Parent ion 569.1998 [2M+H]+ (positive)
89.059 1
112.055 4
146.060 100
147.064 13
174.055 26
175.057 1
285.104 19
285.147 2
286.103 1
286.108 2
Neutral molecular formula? C16H13FN2O2
Structural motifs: amide; lactam; benzene ring; aryl fluoride
Proposed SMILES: O=C1CC(C(=O)Nc2ccccc2F)c2ccccc2N1
Instrument: Bruker timsTOF Pro 2
Energy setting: 40 eV
Collision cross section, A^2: 218.9
